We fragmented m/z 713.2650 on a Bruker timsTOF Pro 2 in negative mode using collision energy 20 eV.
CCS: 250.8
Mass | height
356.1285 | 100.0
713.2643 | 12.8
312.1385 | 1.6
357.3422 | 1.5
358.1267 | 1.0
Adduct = [2M-H]-
Formula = C15H23N3O5S
Smiles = C(C)C1C(C(=O)O)CCN1S(=O)(=O)c1cnn(C2CCOCC2)c1
